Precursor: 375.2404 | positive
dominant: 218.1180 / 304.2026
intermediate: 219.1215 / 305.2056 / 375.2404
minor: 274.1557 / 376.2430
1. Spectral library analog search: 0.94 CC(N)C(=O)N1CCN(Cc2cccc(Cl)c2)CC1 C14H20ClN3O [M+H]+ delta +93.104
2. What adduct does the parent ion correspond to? [M+H]+
3. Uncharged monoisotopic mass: 374.2318
4. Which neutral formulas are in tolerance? C17H31FN4O4 (+0.5 ppm), C11H32FN8O3P (+3.3 ppm), C20H30N4O3 (+3.6 ppm), C15H30F4N4O2 (+7.0 ppm), C13H27FN10O2 (+7.7 ppm); 30 CHNOPSFCl formulas within 10 ppm
5. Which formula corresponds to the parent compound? C20H30N4O3
6. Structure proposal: CCNC(=O)N1CCN(C(=O)c2ccc(CNC(=O)C(C)(C)C)cc2)CC1
7. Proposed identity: 4-{4-[(2,2-dimethylpropanamido)methyl]benzoyl}-N-ethylpiperazine-1-carboxamide
8. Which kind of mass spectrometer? Bruker timsTOF Pro 2
9. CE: 20 eV
10. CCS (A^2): 185.6
